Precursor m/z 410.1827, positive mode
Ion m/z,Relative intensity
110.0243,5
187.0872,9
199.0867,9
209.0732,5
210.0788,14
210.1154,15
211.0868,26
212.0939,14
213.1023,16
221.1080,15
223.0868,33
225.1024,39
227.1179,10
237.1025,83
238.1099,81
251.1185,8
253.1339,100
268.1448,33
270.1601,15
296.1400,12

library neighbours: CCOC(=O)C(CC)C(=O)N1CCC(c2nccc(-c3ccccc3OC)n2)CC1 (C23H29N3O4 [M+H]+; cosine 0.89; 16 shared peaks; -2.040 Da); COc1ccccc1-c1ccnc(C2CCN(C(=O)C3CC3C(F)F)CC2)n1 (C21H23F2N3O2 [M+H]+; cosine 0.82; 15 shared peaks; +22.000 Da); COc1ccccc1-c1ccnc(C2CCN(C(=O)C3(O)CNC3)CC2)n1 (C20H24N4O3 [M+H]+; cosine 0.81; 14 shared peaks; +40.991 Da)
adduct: [M+H]+
candidate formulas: C21H23N5O4 (+1.0 ppm), C13H27N7O6S (+2.6 ppm), C23H27ClF3N (-7.3 ppm), C19H33Cl2NO4 (-7.9 ppm), C13H30F2N3O7P (-8.6 ppm); 107 CHNOPSFCl formulas within 10 ppm
formula: C21H23N5O4
fragments: 268.1448 C16H18N3O+; 253.1339 C16H17N2O+; 237.1025 C15H13N2O+; 225.1024 C14H13N2O+; 223.0868 C14H11N2O+; 213.1023 C13H13N2O+; 211.0868 C13H11N2O+; 210.1154 C14H14N2+
smiles: C1CC(c2nccc(-c3ccccc3OC)n2)CCN1C(=O)CC1NC(=O)NC1=O
instrument: Bruker timsTOF Pro 2
collision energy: 60 eV
ccs: 191.1
